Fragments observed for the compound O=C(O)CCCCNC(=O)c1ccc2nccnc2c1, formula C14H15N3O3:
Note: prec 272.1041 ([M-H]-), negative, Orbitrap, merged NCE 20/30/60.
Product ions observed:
+++ (above 30% of base peak): [129.0453 [C8H5N2-],147.0558,272.1038 [C14H14N3O3-]]
++ (5-30%): [41.9981 [CNO-],172.0511 [C9H6N3O-],173.0348,198.0665 [C11H8N3O-],228.1138 [C13H14N3O-]]
